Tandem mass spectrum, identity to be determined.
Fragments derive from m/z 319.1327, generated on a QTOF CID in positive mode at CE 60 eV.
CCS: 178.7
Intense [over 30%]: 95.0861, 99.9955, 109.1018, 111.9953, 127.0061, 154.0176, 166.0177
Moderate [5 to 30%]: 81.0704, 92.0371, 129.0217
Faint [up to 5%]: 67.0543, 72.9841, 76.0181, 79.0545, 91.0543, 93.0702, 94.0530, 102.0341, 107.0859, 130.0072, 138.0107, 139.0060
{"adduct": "[M+H]+", "formula": "C16H19ClN4O", "smiles": "c1cc(Cl)cn2c(CNC(=O)CC3CC4CCC3C4)nnc12"}
